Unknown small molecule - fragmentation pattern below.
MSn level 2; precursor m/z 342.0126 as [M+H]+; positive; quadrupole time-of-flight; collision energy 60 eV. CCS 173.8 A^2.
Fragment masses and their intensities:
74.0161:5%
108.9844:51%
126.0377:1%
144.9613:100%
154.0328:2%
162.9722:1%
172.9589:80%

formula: C15H13Cl2NO2S
name: 2,6-dichloro-N-[2-methoxy-4-(methylsulfanyl)phenyl]benzamide
smiles: COc1cc(SC)ccc1NC(=O)c1c(Cl)cccc1Cl
